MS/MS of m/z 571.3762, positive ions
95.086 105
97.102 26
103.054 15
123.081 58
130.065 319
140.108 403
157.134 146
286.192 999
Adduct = [2M+H]+
Formula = C17H23N3O
Rdbe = 8
Groups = amide; secondary amine; nitrile; benzene ring
Smiles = CC(NCC1CCC(C(N)=O)CC1)c1cccc(C#N)c1
Instrument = Bruker timsTOF Pro 2
Collision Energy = 20/40/60 eV combined
Ccs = 237.6
